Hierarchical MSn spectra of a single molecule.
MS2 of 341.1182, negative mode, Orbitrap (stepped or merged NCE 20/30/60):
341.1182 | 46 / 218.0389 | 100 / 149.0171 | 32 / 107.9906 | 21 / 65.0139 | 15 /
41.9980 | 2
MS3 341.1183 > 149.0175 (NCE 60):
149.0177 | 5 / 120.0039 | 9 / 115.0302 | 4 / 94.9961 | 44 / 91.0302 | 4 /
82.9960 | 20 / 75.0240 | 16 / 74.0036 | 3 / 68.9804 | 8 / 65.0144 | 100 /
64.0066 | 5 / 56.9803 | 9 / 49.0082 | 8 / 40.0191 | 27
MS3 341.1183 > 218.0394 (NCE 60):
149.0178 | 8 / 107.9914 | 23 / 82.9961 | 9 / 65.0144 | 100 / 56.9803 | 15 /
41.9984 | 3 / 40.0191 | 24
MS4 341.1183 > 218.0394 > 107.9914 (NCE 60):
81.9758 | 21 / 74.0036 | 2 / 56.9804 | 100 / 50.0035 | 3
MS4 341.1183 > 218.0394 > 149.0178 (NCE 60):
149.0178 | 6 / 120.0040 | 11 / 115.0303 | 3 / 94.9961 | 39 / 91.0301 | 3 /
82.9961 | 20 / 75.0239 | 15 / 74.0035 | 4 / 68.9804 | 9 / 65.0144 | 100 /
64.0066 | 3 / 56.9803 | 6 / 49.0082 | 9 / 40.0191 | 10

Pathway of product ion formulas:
C16H17N6OS- -(C9H12N4O)-> C7H5N2S-
C16H17N6OS- -(C6H9N3)-> C10H8N3OS- -(C3H3NO)-> C7H5N2S-
PRECURSOR_TYPE: [M-H]-. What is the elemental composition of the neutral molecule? C16H18N6OS. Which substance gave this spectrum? 5-[3-(PROPAN-2-YL)-5H,6H,7H,8H-[1,2,4]TRIAZOLO[4,3-A]PYRAZINE-7-CARBONYL]-3-(THIOPHEN-2-YL)-1H-PYRAZOLE. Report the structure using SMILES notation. CC(C)c1nnc2n1CCN(C(=O)c1cc(-c3cccs3)[nH]n1)C2.
